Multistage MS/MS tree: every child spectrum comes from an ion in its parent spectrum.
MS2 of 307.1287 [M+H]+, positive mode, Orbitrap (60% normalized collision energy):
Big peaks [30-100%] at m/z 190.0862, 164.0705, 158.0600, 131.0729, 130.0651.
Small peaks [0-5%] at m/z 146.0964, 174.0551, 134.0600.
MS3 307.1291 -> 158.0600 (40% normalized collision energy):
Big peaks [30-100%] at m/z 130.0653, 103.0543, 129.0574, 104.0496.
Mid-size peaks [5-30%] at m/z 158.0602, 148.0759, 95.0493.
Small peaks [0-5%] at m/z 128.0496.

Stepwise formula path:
C15H19N2O5+ -(C5H11NO4)-> C10H8NO+
Neutral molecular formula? C15H18N2O5
Assigned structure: COC(=O)c1ccc2c(c1)CCC(NC(=O)C(C)O)C(=O)N2
